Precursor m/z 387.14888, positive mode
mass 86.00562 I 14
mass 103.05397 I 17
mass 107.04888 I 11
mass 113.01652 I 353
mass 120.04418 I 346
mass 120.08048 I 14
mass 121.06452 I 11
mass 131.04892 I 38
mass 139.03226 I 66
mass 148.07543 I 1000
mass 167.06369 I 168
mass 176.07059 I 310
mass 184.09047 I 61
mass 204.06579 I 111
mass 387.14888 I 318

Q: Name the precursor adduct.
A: [M+H]+
Q: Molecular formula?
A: C19H22N4O3S
Q: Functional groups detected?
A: amide; lactam; benzene ring; piperidine; thiazole
Q: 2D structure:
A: CC1Oc2ccccc2N(CC(=O)NC2CCN(c3nccs3)CC2)C1=O
Q: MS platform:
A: Orbitrap ID-X
Q: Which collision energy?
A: merged NCE 20/45/60
